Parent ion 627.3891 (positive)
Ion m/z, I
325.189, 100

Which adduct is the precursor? [2M+Na]+
Assigned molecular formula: C18H26N2O2
Which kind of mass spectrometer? Bruker timsTOF Pro 2
Collision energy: 40 eV
Collision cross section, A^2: 251.5
